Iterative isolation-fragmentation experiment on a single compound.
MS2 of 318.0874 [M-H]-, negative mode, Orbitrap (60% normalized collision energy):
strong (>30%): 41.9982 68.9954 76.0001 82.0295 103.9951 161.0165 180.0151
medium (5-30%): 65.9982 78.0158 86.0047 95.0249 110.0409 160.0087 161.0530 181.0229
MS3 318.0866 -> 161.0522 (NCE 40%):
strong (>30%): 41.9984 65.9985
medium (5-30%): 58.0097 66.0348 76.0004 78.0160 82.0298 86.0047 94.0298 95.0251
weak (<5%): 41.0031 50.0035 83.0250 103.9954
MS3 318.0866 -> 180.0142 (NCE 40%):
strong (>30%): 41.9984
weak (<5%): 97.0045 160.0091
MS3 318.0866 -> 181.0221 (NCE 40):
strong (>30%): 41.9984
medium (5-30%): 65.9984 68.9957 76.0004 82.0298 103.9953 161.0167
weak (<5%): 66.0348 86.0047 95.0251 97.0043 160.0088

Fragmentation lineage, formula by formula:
C13H12F4N3O2- -(C4H6F3NO2)-> C9H6FN2-
FORMULA: C13H13F4N3O2
SMILES: C(=O)(CN1CCN(c2ccc(F)cc2)C1=O)NCC(F)(F)F
